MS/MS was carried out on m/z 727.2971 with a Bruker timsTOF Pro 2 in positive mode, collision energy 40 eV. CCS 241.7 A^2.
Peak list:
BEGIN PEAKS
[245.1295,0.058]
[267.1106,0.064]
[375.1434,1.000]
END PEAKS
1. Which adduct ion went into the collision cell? [2M+Na]+
2. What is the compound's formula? C19H20N4O3
3. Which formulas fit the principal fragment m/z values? 375.1434 C19H20N4NaO3+
4. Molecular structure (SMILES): O=C(CCc1nc(-c2ccco2)no1)N1CCC(Nc2ccccc2)C1
